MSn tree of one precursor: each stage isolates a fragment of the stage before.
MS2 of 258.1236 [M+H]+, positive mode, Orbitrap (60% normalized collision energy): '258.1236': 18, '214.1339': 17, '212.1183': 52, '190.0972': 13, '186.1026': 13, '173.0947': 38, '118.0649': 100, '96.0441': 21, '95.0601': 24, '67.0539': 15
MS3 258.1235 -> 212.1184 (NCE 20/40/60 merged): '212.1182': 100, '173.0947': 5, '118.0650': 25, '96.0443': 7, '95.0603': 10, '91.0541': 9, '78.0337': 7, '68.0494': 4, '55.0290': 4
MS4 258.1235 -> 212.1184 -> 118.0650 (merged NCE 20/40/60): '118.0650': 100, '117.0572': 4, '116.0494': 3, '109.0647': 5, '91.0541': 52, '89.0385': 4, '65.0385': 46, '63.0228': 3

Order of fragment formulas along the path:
C14H16N3O2+ -(CH2O2)-> C13H14N3+
{"formula": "C14H15N3O2", "smiles": "Cc1cccc(-c2nnc3n2CC(C(=O)O)CC3)c1"}
